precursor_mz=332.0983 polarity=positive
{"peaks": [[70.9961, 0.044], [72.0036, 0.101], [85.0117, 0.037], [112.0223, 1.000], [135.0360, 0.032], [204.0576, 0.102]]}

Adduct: [M+H]+
Formula: C15H14FN5OS
Smiles: Cc1csc(CNC(=O)c2nc(C)n(-c3ccc(F)cc3)n2)n1
Instrument: Bruker timsTOF Pro 2
Collision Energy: 40 eV
Ccs: 180.4
